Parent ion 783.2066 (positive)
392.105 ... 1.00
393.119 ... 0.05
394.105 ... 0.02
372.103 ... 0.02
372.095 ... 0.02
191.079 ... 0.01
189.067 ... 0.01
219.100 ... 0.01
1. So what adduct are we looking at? [2M+H]+
2. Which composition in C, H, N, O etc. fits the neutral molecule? C16H17F4N3O2S
3. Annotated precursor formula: C32H35F8N6O4S2+
4. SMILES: c1(F)cc(S(=O)(=O)NCC2CCc3nc(C(F)(F)F)cn3C2)ccc1C
5. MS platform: Bruker timsTOF Pro 2
6. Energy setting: 60 eV
7. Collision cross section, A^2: 255.0
